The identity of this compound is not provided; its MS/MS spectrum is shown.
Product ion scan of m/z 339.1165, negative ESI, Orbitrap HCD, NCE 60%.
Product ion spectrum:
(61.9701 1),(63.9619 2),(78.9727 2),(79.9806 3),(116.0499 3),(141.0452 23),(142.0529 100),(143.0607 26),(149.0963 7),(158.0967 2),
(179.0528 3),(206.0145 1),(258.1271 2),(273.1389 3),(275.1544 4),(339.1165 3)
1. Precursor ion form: [M-H]-
2. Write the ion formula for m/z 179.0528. C10H11OS-
3. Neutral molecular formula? C19H20N2O2S
4. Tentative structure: Cc1cc(C)c(C)c(S(=O)(=O)Nc2cnc3ccccc3c2)c1C
